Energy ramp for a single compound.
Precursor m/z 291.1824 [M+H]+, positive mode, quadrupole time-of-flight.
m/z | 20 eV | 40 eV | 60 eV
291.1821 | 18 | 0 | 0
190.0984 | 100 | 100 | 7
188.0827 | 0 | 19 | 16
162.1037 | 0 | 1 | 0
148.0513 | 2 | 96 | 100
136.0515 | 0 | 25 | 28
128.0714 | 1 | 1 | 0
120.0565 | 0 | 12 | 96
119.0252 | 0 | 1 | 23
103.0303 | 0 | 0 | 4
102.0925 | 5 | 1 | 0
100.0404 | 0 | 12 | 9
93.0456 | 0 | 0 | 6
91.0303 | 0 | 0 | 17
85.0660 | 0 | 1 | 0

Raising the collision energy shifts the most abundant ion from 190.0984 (C10H12N3O+) to 148.0513 (C7H6N3O+).
FORMULA	C15H22N4O2
SMILES	C1CN(C(=O)Nc2cccnc2N2CCCC2)CC1OC
